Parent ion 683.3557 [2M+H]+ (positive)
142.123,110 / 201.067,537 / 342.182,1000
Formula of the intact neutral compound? C19H23N3O3. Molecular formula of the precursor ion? C38H47N6O6+. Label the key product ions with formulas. 342.182 C19H24N3O3+; 201.067 C11H9N2O2+; 142.123 C8H16NO+. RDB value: 10. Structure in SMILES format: COc1ccc(-c2n[nH]cc2C(=O)N2CCOC3CCCCC32)cc1. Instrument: Bruker timsTOF Pro 2. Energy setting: 20/40/60 eV combined. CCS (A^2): 259.0.
